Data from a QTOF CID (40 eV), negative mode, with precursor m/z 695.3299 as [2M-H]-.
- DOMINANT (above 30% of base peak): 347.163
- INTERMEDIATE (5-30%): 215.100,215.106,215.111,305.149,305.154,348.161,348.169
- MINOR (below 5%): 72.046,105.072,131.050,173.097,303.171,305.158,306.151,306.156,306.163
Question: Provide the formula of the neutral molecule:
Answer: C18H24N2O5
Question: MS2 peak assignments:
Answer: 347.163 C18H23N2O5-; 305.149 C16H21N2O4-; 215.106 C9H15N2O4-
Question: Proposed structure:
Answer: c1cccc(C)c1CC(=O)N1CCOC(CN(CC(=O)O)C(C)=O)C1
